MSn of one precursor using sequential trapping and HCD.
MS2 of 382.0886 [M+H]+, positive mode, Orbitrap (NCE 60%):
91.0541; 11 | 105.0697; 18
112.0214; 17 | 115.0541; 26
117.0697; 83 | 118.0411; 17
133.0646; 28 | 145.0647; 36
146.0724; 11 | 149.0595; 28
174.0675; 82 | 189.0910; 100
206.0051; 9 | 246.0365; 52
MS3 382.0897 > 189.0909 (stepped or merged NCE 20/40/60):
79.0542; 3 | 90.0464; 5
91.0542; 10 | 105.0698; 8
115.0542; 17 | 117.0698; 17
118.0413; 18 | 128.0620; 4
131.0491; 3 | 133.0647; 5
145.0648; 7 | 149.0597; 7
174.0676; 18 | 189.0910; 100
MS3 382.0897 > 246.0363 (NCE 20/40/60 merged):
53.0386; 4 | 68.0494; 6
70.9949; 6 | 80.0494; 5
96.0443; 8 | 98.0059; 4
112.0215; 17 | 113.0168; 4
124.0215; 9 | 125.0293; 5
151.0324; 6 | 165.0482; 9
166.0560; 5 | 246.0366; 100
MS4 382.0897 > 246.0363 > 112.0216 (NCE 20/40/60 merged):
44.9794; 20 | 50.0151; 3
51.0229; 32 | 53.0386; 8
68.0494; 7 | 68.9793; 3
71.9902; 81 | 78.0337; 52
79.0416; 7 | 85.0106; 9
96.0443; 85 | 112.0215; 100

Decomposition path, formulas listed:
C16H20N3O4S2+ -(C4H7N3O2S2)-> C12H13O2+
C16H20N3O4S2+ -(C8H8O2)-> C8H12N3O2S2+
Formula	C16H19N3O4S2
Smiles	Cc1nc(N2CCCC2c2ccc3c(c2)OCCO3)sc1S(N)(=O)=O
